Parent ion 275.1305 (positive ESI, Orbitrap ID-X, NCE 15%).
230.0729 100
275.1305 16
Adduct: [M+H]+
Candidate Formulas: C14H15FN4O (+0.9 ppm), C16H19ClN2 (-1.7 ppm), C11H16F2N4O2 (-3.3 ppm); 7 CHNOPSFCl formulas within 5 ppm
Formula: C16H19ClN2
Class: Pyridines and derivatives / Pheniramines
Smiles: c1cc(Cl)ccc1C(CCN(C)C)c1ccccn1
Name: Dexchlorpheniramine
